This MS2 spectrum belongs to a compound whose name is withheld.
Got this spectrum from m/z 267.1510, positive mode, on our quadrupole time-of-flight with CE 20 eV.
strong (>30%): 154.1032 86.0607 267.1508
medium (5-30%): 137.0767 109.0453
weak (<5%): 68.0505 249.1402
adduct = [M+H]+
neutral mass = 266.1431
diagnostic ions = 109.0453 = fluorobenzyl
formula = C14H19FN2O2
smiles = CC(Cc1ccccc1F)NC(=O)C1CC(O)CN1
